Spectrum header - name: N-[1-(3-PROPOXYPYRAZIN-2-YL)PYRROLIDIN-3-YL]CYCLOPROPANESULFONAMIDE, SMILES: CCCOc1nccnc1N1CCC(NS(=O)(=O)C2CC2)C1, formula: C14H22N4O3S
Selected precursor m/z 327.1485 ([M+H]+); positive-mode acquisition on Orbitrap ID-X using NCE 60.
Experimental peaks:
68.0491 ... 10 / 69.0444 ... 13 / 97.0393 ... 25 / 119.0601 ... 12 / 124.0502 ... 71 / 125.0582 ... 16 / 135.0550 ... 17 / 136.0503 ... 22 / 147.0551 ... 26 / 162.0661 ... 19 / 163.0740 ... 16 / 164.0818 ... 100
